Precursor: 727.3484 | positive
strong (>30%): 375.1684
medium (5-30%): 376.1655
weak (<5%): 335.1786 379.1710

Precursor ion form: [2M+Na]+. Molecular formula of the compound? C21H24N2O3. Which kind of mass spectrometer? Bruker timsTOF Pro 2. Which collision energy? 60 eV. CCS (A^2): 254.9.
